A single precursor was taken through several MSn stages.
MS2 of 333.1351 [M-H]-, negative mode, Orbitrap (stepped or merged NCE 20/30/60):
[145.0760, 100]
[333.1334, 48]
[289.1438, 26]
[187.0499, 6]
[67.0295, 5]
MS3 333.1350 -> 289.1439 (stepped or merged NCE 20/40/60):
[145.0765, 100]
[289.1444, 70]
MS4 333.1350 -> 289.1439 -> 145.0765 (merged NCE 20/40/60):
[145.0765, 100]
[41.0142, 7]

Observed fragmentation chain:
C19H17N4O2- -(CO2)-> C18H17N4-
formula	C19H18N4O2
smiles	Cc1cc(C)cc(Nc2nccc(Nc3ccc(C(=O)O)cc3)n2)c1
